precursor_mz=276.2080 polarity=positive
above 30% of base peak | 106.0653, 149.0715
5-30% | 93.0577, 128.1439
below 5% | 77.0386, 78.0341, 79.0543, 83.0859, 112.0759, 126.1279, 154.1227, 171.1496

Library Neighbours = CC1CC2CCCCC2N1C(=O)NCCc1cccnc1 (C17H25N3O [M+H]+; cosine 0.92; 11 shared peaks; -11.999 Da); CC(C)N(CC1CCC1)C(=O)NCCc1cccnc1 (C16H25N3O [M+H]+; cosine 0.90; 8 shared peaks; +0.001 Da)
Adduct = [M+H]+
Formula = C16H25N3O
Smiles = CC1CCN(C(=O)NCCc2cccnc2)CC(C)C1
Instrument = Bruker timsTOF Pro 2
Collision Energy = 40 eV
Ccs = 170.1
